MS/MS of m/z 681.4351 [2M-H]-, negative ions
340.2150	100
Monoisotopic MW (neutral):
341.2216
Formula:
C19H27N5O
Annotated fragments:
340.2150 C19H26N5O-
Groups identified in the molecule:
alcohol, pyridine, pyrrolidine
Structure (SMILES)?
Cc1cc(CO)cc(N2CC(c3nc(C(C)C)n[nH]3)C(C3CC3)C2)n1
MS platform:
Bruker timsTOF Pro 2
Collision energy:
stepped 20/40/60 eV
Collision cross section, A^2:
258.5
